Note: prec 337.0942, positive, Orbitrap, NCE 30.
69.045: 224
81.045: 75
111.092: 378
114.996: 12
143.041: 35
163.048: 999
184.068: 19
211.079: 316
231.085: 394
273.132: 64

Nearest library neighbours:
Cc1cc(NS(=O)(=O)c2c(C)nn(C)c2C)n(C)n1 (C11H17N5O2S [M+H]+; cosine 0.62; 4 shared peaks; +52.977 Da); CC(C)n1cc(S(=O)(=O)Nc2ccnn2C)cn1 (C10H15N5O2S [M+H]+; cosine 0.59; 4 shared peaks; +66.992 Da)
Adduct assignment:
[M+H]+
So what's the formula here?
C12H15F3N4O2S
Annotate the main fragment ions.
163.048 C6H6F3N2+, 143.041 C6H5F2N2+, 111.092 C6H11N2+, 81.045 C4H5N2+, 69.045 C3H5N2+
Give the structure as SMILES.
CC(C)n1ccnc1S(=O)(=O)Cc1cc(C(F)(F)F)nn1C
Can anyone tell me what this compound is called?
1-methyl-5-({[1-(propan-2-yl)-1H-imidazol-2-yl]sulfonyl}methyl)-3-(trifluoromethyl)-1H-pyrazole
